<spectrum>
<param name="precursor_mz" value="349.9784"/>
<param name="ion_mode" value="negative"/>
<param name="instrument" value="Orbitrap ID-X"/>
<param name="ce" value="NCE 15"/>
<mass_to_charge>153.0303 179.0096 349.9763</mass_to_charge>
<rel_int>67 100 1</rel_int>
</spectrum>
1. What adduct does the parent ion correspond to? [M-H]-
2. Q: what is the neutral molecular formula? C13H10BrN3O4
3. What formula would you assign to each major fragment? 179.0096 C7H3N2O4-; 153.0303 C6H5N2O3-
4. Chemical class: Benzenoids > Phenols > Nitrophenols
5. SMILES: O=C(Nc1ccc([N+](=O)[O-])cc1O)Nc1ccccc1Br
